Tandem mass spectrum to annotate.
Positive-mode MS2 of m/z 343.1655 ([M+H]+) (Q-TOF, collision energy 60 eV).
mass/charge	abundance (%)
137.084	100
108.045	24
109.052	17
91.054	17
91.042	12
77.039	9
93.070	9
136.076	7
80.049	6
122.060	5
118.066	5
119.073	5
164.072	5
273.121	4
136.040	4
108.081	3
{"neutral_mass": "342.1580", "formula": "C19H22N2O4", "smiles": "CCCc1cc(C(=O)Nc2ccc(OC3CCOC3)cc2)cc(=O)[nH]1"}
